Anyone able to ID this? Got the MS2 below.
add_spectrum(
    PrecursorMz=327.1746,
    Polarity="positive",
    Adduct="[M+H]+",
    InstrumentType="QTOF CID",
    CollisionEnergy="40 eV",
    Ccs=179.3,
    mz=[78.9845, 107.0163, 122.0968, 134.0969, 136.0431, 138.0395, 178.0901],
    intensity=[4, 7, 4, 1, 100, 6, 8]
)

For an [M+H]+ ion, the uncharged species has mass 327.1746 - 1.0073 = 326.1673 Da.
We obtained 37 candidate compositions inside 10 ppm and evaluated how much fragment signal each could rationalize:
C11H21F3N6O2 -1.5 ppm, 92%
C14H20F2N6O +2.0 ppm, 93%
C16H26N2O3S +2.8 ppm, 93%
C10H27N6O2PS +6.0 ppm, 92%
Tied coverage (C16H26N2O3S / C14H20F2N6O). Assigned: C16H26N2O3S | +2.8 ppm | RDBE 5
Product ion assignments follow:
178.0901 C7H16NO2S+, loss of C9H11NO
136.0431 C4H10NO2S+, loss of C12H17NO
122.0968 C8H12N+, loss of C8H15NO3S
107.0163 C3H7O2S+, loss of C13H20N2O
78.9845 CH3O2S+, loss of C15H24N2O
Possible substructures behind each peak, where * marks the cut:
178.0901 *CN(CCS(C)(=O)=O)C(C)C
136.0431 *CN(*)CCS(C)(=O)=O
122.0968 *Nc1cccc(CC)c1
107.0163 *CCS(C)(=O)=O
The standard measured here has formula C16H26N2O3S and structure CCc1cccc(NC(=O)CN(CCS(C)(=O)=O)C(C)C)c1.
